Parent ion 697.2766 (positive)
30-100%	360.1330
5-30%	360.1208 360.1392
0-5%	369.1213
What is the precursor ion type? [2M+Na]+
neutral_monoisotopic_mass: 337.1426
Assigned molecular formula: C19H19N3O3
Which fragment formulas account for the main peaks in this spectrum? 360.1330 C19H19N3NaO3+
Which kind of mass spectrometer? Bruker timsTOF Pro 2
Energy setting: 20 eV
Collision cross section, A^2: 246.5
